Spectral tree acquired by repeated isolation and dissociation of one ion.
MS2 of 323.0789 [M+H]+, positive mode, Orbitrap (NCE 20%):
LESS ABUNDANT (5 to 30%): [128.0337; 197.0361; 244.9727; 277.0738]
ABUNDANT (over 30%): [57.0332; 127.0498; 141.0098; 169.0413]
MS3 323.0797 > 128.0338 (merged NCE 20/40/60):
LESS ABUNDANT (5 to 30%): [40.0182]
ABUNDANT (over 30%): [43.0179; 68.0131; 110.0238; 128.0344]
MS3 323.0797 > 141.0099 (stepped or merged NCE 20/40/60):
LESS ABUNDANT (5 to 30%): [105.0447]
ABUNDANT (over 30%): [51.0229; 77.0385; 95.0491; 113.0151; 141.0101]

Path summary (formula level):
C15H16ClN2O4+ -(C10H10ClNO)-> C5H6NO3+
C15H16ClN2O4+ -(C8H10N2O3)-> C7H6ClO+
formula: C15H15ClN2O4
smiles: CCC(NC(=O)c1ncoc1C)(C(=O)O)c1ccc(Cl)cc1
